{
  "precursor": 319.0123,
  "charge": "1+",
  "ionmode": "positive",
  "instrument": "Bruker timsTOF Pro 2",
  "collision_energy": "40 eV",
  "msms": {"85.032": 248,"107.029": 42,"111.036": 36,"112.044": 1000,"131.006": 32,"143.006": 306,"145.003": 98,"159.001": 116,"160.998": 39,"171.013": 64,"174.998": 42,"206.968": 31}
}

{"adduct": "[M+H]+", "formula": "C12H9ClF2N2O2S", "smiles": "Cc1cc(S(=O)(=O)Nc2ccncc2F)c(Cl)cc1F"}
